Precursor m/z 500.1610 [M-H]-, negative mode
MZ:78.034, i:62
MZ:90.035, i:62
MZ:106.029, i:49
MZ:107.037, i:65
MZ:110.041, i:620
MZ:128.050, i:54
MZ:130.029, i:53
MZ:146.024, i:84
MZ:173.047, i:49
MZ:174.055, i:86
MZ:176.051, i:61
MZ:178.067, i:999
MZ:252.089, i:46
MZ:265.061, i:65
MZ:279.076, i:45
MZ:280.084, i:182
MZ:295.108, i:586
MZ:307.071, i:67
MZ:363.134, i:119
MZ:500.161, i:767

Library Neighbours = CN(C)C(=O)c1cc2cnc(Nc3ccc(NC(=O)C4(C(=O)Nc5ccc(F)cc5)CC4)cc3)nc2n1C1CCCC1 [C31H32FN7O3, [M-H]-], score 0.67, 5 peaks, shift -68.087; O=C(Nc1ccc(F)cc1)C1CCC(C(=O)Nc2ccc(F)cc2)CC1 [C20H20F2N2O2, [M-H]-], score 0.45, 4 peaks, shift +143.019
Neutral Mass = 501.1700
Candidate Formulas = C21H21F2N9O4 (-0.4 ppm), C23H30ClF6NS (-1.8 ppm), C15H30F2N9O2PS2 (+2.6 ppm), C28H24FN3O5 (-3.4 ppm); 187 CHNOPSFCl formulas within 5 ppm
Formula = C28H24FN3O5
Fragments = 295.108 C17H15N2O3-, 280.084 C16H12N2O3-, 110.041 C6H5FN-
Class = Organic oxygen compounds > Organooxygen compounds > Ethers
Smiles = C1CC1(C(=O)Nc1ccc(F)cc1)C(=O)Nc1ccc(Oc2ccnc3cc(OC)c(OC)cc23)cc1
Name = Cabozantinib
Instrument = Orbitrap ID-X, MSn scans merged into one pseudo-MS2
Collision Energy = merged NCE 20/40/45/60
